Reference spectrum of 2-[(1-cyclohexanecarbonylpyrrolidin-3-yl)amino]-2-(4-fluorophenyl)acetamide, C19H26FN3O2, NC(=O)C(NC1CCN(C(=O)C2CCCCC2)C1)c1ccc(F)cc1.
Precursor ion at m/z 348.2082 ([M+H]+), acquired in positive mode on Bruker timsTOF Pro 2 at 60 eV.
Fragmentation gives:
Ion m/z	Relative intensity
68.050	3
70.065	13
77.038	3
83.086	26
87.092	4
97.046	37
109.045	53
124.057	100
176.088	4
193.114	4
